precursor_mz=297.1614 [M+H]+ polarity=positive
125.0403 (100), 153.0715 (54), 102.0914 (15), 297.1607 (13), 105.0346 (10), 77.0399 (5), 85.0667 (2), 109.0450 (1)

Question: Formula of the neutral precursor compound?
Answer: C15H21FN2O3
Question: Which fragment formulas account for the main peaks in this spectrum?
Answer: 153.0715 C9H10FO+, 125.0403 C7H6FO+, 102.0914 C5H12NO+
Question: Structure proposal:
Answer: O=C(NCc1ccc(OCC)c(F)c1)NCC1CCOC1
Question: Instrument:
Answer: Bruker timsTOF Pro 2
Question: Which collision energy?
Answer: 20/40/60 eV combined
Question: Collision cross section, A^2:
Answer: 245.4
